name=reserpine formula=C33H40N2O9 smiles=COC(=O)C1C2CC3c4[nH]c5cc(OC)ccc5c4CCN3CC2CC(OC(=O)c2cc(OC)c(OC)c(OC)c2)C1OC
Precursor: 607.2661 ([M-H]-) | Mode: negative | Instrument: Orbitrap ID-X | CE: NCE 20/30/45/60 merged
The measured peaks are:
211.060 999 C10H11O5-
153.055 954 C8H9O3-
137.024 727
181.013 707
607.265 512 C33H39N2O9-
299.055 331
197.044 288 C9H9O5-
284.031 214
